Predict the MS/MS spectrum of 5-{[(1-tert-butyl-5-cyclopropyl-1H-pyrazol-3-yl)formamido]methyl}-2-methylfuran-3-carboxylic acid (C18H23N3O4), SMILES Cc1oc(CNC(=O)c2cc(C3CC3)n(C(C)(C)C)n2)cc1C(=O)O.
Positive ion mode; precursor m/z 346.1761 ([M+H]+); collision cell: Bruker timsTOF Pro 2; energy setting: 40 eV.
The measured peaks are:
above 30% of base peak:
121.029,135.056,139.040
5-30%:
152.081
below 5%:
77.040,79.018,93.032,109.077
